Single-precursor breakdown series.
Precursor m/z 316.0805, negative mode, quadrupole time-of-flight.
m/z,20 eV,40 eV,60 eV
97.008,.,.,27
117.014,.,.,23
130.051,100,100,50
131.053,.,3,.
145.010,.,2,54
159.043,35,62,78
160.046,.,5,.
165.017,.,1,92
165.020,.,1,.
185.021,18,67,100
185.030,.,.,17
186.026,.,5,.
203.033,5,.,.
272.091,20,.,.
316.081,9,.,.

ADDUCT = [M-H]-
FRAGMENTS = 272.091 C13H13F3NO2-, 159.043 C8H6F3-, 145.010 C9H2FO-, 130.051 C5H8NO3-, 117.014 C8H2F-, 97.008 C8H-
FORMULA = C14H14F3NO4
SMILES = O=C(O)C1COCCN1C(=O)Cc1cccc(C(F)(F)F)c1
